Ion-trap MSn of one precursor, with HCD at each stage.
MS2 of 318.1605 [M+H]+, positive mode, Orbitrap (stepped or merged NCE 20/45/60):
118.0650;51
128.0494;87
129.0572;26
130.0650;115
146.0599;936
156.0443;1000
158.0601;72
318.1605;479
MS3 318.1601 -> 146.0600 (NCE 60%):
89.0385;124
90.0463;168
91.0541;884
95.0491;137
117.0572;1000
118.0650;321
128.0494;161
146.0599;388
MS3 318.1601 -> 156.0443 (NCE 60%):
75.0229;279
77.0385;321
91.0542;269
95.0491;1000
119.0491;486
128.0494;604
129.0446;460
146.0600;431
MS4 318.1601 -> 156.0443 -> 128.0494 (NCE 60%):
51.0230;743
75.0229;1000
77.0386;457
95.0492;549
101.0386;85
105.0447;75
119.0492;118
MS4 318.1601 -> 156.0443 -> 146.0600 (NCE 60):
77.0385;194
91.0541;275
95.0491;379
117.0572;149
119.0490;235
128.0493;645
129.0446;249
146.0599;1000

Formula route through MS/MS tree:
C20H20N3O+ -(C11H12N2)-> C9H8NO+
C20H20N3O+ -(C10H14N2)-> C10H6NO+ -(CO)-> C9H6N+
Assigned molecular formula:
C20H19N3O
Write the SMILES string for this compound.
O=C(c1cncc2ccccc12)N1CCN(c2ccccc2)CC1
